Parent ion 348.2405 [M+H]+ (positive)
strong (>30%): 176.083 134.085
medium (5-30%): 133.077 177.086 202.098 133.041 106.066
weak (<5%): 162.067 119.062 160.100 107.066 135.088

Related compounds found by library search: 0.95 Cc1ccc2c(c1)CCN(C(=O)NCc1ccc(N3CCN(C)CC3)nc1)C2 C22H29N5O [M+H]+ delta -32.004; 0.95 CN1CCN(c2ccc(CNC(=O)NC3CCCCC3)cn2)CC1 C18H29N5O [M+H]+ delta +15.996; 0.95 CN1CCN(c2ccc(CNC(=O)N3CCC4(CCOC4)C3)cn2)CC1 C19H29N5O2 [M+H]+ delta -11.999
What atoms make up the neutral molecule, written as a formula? C18H29N5O2
For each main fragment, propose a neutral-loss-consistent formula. 176.083 C9H10N3O+, 134.085 C8H10N2+, 133.077 C8H9N2+
If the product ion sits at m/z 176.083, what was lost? C9H20N2O
Assigned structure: COC1CCCN(C(=O)NCc2ccc(N3CCN(C)CC3)nc2)C1
MS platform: Bruker timsTOF Pro 2
Collision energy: 60 eV
CCS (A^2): 192.8
